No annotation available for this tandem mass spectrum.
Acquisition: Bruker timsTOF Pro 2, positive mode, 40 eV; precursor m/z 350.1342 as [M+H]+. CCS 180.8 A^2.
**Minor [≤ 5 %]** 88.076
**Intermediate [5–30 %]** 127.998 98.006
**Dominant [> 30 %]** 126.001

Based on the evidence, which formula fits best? C17H20FN3O2S
Identify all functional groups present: amide; tertiary amine; benzene ring; morpholine; thiazole; aryl fluoride
Structure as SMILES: Cc1ncsc1C(=O)NCC(c1ccc(F)cc1)N1CCOCC1
